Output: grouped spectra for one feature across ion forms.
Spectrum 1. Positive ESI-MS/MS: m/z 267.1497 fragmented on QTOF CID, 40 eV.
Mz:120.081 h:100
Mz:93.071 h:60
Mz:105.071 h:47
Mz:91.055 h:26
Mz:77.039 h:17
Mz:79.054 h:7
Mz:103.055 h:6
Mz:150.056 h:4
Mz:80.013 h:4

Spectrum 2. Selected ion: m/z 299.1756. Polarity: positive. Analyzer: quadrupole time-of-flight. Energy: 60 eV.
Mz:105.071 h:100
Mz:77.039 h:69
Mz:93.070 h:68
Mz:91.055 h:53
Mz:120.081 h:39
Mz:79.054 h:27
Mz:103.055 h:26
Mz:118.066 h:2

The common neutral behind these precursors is 298.1686 from 267.1497 as [M+H-CH3OH]+; 298.1683 from 299.1756 as [M+H]+.
Candidate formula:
C18H22N2O2
Exercise: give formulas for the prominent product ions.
from the [M+H-CH3OH]+ precursor, 120.081 C8H10N+; 105.071 C8H9+; 93.071 C7H9+; 91.055 C7H7+; 77.039 C6H5+
Structure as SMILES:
COCc1ccccc1CNC(=O)NCc1cccc(C)c1
